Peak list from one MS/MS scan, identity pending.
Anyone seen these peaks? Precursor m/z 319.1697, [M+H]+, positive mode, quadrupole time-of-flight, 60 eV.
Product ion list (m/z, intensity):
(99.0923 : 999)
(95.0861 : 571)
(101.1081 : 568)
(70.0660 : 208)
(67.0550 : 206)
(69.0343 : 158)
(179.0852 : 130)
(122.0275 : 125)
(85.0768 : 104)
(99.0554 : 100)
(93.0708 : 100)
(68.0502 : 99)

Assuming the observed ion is [M+H]+, M is 319.1697 - 1.0073 = 318.1624 Da.
A 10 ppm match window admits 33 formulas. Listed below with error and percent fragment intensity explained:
C12H20F2N6O2 +2.7 ppm, 100%
C14H26N2O4S +3.4 ppm, 100%
C15H19FN6O +6.2 ppm, 100%
In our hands C14H26N2O4S and C12H20F2N6O2 covered the product ions equally; we went with C14H26N2O4S (+3.4 ppm, RDBE 3).
Fragment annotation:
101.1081 C5H13N2+, loss of C9H14O4S
99.0923 C5H11N2+, loss of C9H16O4S
95.0861 C7H11+, loss of C7H16N2O4S
70.0660 C4H8N+, loss of C10H19NO4S
67.0550 C5H7+, loss of C9H20N2O4S
Matched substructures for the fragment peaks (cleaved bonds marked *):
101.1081 *N1CCCN(*)CC1
99.0923 *N1CCCN(*)CC1
The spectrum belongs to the C14H26N2O4S compound CC(C)C1OCCC1C(=O)N1CCCN(S(C)(=O)=O)CC1.
